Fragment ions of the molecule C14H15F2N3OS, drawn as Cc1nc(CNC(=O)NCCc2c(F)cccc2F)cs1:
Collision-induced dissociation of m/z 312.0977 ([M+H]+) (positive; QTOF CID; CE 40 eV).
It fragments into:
- +++ (30-100%): 112.022
- ++ (5-30%): 70.995, 114.018, 129.048 [C5H9N2S+], 141.052 [C8H7F2+]
- + (0-5%): 121.045 [C8H6F+]
CCS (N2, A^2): 166.7
